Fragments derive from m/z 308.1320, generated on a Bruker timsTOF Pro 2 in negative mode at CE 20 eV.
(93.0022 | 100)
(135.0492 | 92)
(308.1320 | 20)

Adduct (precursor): [M-H]-
Formula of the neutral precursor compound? C16H23NO3S
Best-matching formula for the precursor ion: C16H22NO3S-
Identify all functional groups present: amide; sulfone; benzene ring
Give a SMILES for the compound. C(=O)(NCC1(c2ccccc2)CC1)C(C)S(=O)(=O)CCC
What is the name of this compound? N-[(1-phenylcyclopropyl)methyl]-2-(propane-1-sulfonyl)propanamide
